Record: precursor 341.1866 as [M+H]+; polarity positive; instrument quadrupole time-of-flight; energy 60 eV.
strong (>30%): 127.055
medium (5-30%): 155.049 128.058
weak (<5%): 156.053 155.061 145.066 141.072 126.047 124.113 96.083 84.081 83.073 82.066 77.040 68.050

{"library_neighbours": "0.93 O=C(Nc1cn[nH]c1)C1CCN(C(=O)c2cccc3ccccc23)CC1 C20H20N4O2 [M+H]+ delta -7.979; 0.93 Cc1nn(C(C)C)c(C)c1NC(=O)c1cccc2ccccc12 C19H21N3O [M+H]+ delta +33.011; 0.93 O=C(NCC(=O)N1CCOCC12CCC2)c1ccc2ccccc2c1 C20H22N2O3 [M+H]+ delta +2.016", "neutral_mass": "340.1787", "formula": "C20H24N2O3", "fragments": "155.049 C11H7O+, 127.055 C10H7+, 124.113 C8H14N+", "rdbe": "10", "smiles": "O=C(O)C(CC)N1CCCC(NC(=O)c2ccc3ccccc3c2)C1", "name": "2-[3-(naphthalene-2-amido)piperidin-1-yl]butanoic acid"}
